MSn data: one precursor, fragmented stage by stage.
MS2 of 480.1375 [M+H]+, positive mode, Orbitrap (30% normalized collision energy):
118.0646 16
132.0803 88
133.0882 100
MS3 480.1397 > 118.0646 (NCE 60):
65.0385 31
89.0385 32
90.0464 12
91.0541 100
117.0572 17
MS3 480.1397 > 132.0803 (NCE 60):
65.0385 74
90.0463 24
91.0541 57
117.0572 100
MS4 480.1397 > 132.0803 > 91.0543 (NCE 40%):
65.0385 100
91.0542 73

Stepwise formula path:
C25H23FN3O4S+ -(C17H15FN2O4S)-> C8H8N+
C25H23FN3O4S+ -(C16H13FN2O4S)-> C9H10N+ -(C2H3N)-> C7H7+
Question: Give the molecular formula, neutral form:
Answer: C25H22FN3O4S
Question: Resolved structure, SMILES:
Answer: CC1Cc2ccccc2N1S(=O)(=O)c1ccc(F)c(C(=O)Nc2ccc3c(c2)CCC(=O)N3)c1
